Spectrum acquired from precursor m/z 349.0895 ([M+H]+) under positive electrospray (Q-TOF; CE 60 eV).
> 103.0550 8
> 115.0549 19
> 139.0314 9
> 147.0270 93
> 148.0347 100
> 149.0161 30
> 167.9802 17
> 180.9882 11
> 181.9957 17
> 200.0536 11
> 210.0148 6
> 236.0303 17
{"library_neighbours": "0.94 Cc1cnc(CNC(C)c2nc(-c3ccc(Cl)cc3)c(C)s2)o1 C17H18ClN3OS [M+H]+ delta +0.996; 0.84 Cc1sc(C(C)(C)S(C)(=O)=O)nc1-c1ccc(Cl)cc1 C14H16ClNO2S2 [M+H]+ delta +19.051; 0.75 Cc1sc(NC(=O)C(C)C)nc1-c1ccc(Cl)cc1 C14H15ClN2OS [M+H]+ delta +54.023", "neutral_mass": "348.0812", "candidate_formulas": "C16H17ClN4OS (+3.1 ppm), C12H22ClFO6S (+3.6 ppm), C9H11F3N10S (-5.4 ppm), C11H17ClF4N4S (+6.8 ppm); 115 CHNOPSFCl formulas within 10 ppm", "formula": "C16H17ClN4OS", "fragments": "236.0303 C12H11ClNS+, 210.0148 C10H9ClNS+, 200.0536 C12H10NS+", "smiles": "Cc1nc(CNC(C)c2nc(-c3ccc(Cl)cc3)c(C)s2)no1"}
